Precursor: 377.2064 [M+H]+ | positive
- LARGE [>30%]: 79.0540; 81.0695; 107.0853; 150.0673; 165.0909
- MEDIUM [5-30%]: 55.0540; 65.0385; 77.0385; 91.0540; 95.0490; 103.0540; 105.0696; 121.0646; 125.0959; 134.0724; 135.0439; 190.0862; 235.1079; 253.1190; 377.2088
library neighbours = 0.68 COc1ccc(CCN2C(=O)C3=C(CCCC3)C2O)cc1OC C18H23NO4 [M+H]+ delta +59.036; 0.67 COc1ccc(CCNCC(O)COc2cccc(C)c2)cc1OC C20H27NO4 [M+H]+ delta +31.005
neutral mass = 376.1998
formula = C20H28N2O5
fragments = 165.0909 C10H13O2+; 150.0673 C9H10O2+; 107.0853 C8H11+; 81.0695 C6H9+; 79.0540 C6H7+
diagnostic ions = 91.0540 = benzyl/tropylium
groups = amide; methoxy; benzene ring
smiles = COc1ccc(CCNC(=O)C(=O)NC2CC3(COC(C)C3)C2)cc1OC
instrument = Orbitrap ID-X, MSn scans merged into one pseudo-MS2
collision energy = NCE 15/20/40/60 merged
